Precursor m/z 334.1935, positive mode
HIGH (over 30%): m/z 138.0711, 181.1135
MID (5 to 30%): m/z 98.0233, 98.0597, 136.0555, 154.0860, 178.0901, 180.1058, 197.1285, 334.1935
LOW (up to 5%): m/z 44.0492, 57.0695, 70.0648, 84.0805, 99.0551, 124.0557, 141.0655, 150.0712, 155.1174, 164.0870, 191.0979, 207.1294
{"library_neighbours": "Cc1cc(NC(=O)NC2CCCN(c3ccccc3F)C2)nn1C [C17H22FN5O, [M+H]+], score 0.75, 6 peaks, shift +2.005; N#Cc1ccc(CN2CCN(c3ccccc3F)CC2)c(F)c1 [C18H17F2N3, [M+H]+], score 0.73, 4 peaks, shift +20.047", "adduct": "[M+H]+", "neutral_mass": "333.1853", "formula": "C18H24FN3O2", "fragments": "197.1285 C10H17N2O2+, 181.1135 C10H14FN2+, 180.1058 C10H13FN2+, 178.0901 C10H11FN2+, 138.0711 C8H9FN+", "rdbe": "8", "smiles": "CC(C)CN1C(=O)CC(N2CCN(c3ccc(F)cc3)CC2)C1=O", "instrument": "Orbitrap ID-X", "collision_energy": "45% (normalized)"}
